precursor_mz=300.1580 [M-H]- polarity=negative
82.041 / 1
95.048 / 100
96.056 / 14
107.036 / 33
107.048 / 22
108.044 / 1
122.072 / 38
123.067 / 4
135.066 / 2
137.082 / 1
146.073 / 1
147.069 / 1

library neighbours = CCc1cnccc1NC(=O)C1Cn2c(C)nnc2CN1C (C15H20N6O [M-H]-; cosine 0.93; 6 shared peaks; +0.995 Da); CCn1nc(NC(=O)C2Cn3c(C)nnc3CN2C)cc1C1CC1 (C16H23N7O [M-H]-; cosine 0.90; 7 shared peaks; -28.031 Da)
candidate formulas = C14H19N7O (+0.6 ppm), C11H25F2N3O2S (+5.7 ppm), C14H24FN3OS (+9.5 ppm); 20 CHNOPSFCl formulas within 10 ppm
formula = C14H19N7O
fragments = 123.067 C5H7N4-; 122.072 C6H8N3-; 107.036 C4H3N4-; 96.056 C4H6N3-
groups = amide; tertiary amine; pyrimidine
smiles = CCc1ncc(NC(=O)C2Cn3c(C)nnc3CN2C)cn1
instrument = Bruker timsTOF Pro 2
collision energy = 60 eV
ccs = 177.2
